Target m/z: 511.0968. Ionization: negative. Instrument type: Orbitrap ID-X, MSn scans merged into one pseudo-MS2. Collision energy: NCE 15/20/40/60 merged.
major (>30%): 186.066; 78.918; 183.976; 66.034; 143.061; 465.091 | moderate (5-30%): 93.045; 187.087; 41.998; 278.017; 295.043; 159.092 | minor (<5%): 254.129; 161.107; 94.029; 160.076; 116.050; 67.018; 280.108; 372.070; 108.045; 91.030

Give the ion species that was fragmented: [M+HCOO]-. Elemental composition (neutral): C23H23BrN4O2. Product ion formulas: 186.066 C10H8N3O-, 183.976 C7H7BrN-, 143.061 C9H7N2-, 78.918 Br-, 66.034 C4H4N-. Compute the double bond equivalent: 14. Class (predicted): N-acylpiperidines. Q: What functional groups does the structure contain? amide; benzene ring; pyridine; piperidine; aryl bromide. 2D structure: Cc1cc(Br)ccc1NC(=O)C1CCN(C(=O)c2cccn2-c2cccnc2)CC1. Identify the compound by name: N-(4-BROMO-2-METHYLPHENYL)-1-[1-(PYRIDIN-3-YL)-1H-PYRROLE-2-CARBONYL]PIPERIDINE-4-CARBOXAMIDE.
